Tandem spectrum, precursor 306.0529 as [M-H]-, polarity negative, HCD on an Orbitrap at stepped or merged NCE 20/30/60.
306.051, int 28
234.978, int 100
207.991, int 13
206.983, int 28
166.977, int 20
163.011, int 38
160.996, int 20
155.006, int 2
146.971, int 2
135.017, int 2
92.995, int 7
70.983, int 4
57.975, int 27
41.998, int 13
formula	C11H12F3N3O2S
fragments	41.998 CNO-
rdbe	6
smiles	O=C(CSc1nc(=O)cc(C(F)(F)F)[nH]1)N1CCCC1
